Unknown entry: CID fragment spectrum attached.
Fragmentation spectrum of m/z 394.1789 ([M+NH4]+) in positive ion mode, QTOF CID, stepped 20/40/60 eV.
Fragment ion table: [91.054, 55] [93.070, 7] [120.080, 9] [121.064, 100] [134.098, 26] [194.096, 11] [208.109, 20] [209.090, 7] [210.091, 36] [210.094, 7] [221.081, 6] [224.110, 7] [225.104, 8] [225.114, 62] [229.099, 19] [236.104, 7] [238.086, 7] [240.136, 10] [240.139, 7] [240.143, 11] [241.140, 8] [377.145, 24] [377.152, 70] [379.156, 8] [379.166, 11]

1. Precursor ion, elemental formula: C19H28N3O4S+
2. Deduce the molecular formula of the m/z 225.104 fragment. C11H17N2OS+
3. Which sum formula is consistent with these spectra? C19H24N2O4S
4. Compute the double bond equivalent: 9
5. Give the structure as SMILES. COc1ccccc1CC(=O)Nc1cc(S(=O)(=O)N(C)C)cc(C)c1C
